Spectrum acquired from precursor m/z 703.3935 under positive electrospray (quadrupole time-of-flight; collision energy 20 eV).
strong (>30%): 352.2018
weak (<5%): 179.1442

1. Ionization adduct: [2M+H]+
2. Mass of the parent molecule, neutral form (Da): 351.1947
3. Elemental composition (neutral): C21H25N3O2
4. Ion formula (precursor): C42H51N6O4+
5. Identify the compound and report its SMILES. COc1ccc2c(c1)CCC2C(=O)N1CCN(Cc2ccncc2)CC1
